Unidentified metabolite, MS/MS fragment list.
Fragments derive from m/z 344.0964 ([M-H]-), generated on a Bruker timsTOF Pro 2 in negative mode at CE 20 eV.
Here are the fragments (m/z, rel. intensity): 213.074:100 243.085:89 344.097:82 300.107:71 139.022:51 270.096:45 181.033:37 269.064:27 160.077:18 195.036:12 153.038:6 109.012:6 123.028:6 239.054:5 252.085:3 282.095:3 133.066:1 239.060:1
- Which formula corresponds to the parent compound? C18H19NO4S
- Molecule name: 2-{N-[(4-methylphenyl)methyl]-1-{4H,6H,7H-thieno[3,2-c]pyran-2-yl}formamido}acetic acid
- Elucidated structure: Cc1ccc(CN(CC(=O)O)C(=O)c2cc3c(s2)CCOC3)cc1
